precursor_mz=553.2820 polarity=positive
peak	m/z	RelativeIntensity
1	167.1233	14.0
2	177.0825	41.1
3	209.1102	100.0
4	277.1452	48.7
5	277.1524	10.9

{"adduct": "[2M+H]+", "neutral_mass": "276.1386", "formula": "C14H17FN4O", "rdbe": "8", "smiles": "C1(OC)CC(c2ncc[nH]2)N(Cc2ccncc2F)C1", "instrument": "Bruker timsTOF Pro 2", "collision_energy": "20/40/60 eV combined", "ccs": "222.9"}
